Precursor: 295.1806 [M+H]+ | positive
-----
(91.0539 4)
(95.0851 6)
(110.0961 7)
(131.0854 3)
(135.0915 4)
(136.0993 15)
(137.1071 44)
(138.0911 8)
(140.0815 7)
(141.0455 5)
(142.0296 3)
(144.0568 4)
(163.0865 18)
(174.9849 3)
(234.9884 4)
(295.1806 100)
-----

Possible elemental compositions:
C19H22N2O (+0.4 ppm), C11H24ClFN6 (-0.6 ppm), C9H20F2N8O (+1.7 ppm), C16H23FN2O2 (-3.5 ppm); 6 CHNOPSFCl formulas within 5 ppm
Give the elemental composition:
C19H22N2O
Diagnostic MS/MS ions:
91.0539 = benzyl/tropylium
Structure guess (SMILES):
Cc1cc(C)c(NC(=O)C2CC2c2ccccc2C)c(C)n1
Instrument:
Orbitrap ID-X
Energy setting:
merged NCE 20/45/60
